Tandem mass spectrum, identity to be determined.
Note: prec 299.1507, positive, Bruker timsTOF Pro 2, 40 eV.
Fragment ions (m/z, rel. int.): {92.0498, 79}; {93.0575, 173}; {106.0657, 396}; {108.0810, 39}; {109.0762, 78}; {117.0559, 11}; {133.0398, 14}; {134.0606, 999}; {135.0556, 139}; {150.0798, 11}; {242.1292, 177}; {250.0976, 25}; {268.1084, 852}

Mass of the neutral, [M+H]+ basis: 299.1507 - 1.0073 = 298.1434 Da
Accurate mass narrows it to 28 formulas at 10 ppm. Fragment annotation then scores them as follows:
C16H18N4O2 +1.5 ppm, 98%
C11H19ClN8 +4.4 ppm, 94%
C9H15FN10O +6.7 ppm, 70%
C16H18N4O2 accounts for the largest share of fragment intensity and is selected (+1.5 ppm, RDBE 10).
Key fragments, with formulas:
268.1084 C15H14N3O2+, loss of methylamine (CH5N)
242.1292 C14H16N3O+, loss of C2H3NO
134.0606 C8H8NO+, loss of C8H11N3O
106.0657 C7H8N+, loss of C9H11N3O2
93.0575 C6H7N+, loss of C10H12N3O2
Substructures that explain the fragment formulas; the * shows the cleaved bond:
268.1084 *C(=O)Nc1ccc(NC(=O)CCc2cccnc2)cc1
242.1292 *Nc1ccc(NC(=O)CCc2cccnc2)cc1
134.0606 *C(=O)CCc1cccnc1
106.0657 *CCc1cccnc1
Final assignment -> N-{4-[(methylcarbamoyl)amino]phenyl}-3-(pyridin-3-yl)propanamide, C16H18N4O2, CNC(=O)Nc1ccc(NC(=O)CCc2cccnc2)cc1
